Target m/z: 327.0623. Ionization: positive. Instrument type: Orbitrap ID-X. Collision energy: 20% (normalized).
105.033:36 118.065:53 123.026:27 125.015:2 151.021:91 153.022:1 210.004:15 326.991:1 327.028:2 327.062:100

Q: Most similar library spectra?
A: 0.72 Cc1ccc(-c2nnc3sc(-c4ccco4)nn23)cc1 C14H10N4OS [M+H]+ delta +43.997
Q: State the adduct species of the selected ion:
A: [M+H]+
Q: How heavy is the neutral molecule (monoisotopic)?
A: 326.0548
Q: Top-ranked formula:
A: C17H14N2OS2
Q: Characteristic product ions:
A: 105.033 = benzoyl
Q: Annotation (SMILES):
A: Cc1ccccc1-c1nsc(SCC(=O)c2ccccc2)n1
